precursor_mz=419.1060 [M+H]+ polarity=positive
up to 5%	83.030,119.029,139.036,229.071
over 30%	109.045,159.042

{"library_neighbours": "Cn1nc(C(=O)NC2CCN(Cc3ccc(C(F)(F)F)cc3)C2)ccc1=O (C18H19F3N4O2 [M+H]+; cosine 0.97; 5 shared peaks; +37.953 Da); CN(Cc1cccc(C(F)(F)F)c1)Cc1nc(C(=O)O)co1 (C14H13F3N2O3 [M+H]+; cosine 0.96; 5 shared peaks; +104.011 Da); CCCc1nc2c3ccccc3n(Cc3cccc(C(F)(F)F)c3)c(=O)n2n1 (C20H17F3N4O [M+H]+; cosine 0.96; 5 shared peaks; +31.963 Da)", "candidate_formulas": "C9H20F5N6O3PS (+2.8 ppm), C18H18F4N2O3S (+3.1 ppm), C12H21ClF2N6O4S (-3.4 ppm), C11H19ClF3N8O2P (-5.3 ppm), C11H15F5N8O2S (+6.8 ppm); 259 CHNOPSFCl formulas within 10 ppm", "formula": "C18H18F4N2O3S", "smiles": "O=S(=O)(c1cc(NCc2ccccc2C(F)(F)F)ccc1F)N1CCOCC1", "instrument": "Bruker timsTOF Pro 2", "collision_energy": "60 eV", "ccs": "190.0"}
